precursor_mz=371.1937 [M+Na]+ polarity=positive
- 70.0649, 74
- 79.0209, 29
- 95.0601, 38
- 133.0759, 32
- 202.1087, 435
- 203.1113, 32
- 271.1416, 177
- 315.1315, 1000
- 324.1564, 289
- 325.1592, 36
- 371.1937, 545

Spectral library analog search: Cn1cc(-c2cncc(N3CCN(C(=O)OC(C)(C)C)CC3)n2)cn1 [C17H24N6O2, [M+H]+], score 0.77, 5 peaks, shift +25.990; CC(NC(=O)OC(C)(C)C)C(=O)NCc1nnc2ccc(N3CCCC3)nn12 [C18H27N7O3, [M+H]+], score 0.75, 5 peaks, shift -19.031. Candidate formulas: C9H26F2N8O4 (-0.1 ppm), C14H29ClN6O2 (+1.2 ppm), C19H28N2O4 (-1.2 ppm), C13H29N6O3P (+1.7 ppm), C18H31F2O2P (+4.3 ppm); 15 CHNOPSFCl formulas within 5 ppm. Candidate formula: C19H28N2O4. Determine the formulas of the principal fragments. 315.1315 C15H20N2NaO4+, 271.1416 C14H20N2NaO2+, 70.0649 C4H8N+. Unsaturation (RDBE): 7. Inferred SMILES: CC(C)(C)OC(=O)NC1CCCC(NC(=O)OCc2ccccc2)C1. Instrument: Orbitrap ID-X. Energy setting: NCE 20/30/60 merged.
